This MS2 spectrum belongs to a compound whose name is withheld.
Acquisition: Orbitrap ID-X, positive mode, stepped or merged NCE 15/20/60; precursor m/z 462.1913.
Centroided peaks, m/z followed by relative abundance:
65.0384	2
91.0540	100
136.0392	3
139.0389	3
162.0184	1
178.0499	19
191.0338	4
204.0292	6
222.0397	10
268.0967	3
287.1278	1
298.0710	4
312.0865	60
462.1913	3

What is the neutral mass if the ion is [M+H]+? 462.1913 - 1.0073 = 461.1840 Da.
A 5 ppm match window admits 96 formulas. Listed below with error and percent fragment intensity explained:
C27H27NO6 +0.4 ppm, 100%
C25H29F2NO3S +0.9 ppm, 100%
C24H28FNO7 -2.1 ppm, 100%
Tied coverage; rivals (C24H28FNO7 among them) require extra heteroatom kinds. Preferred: C27H27NO6, +0.4 ppm, RDBE 15.
Top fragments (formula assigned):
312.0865 C17H14NO5+, loss of C10H14O
222.0397 C10H8NO5+, loss of C17H20O
204.0292 C10H6NO4+, loss of C17H22O2
178.0499 C9H8NO3+, loss of C18H20O3
91.0540 C7H7+, loss of C20H21NO6; benzyl/tropylium
Each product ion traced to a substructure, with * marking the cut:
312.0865 *C1C(C(=O)OCc2ccccc2)=C(N)Oc2cc(C)oc(=O)c21
222.0397 *OC(=O)C1=C(N)Oc2cc(C)oc(=O)c2C1*
204.0292 *C(=O)C1=C(N)Oc2cc(C)oc(=O)c2C1*
178.0499 *C1=C(N)Oc2cc(C)oc(=O)c2C1*
Record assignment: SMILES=CCCCOc1ccccc1C1C(C(=O)OCc2ccccc2)=C(N)Oc2cc(C)oc(=O)c21; formula=C27H27NO6
